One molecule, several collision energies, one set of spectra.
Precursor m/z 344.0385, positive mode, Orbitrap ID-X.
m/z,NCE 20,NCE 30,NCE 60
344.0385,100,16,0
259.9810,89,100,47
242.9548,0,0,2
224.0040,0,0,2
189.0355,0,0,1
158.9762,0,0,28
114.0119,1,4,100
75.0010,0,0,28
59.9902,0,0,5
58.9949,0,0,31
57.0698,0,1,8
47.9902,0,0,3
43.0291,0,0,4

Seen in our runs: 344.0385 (C14H16Cl2N3OS+) tops the low-energy scan, 114.0119 (C3H4N3S+) tops the high-energy scan.
Which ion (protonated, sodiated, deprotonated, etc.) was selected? [M+H]+. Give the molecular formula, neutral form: C14H15Cl2N3OS. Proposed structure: CCCCC(=O)Nc1nnc(Cc2ccc(Cl)cc2Cl)s1.
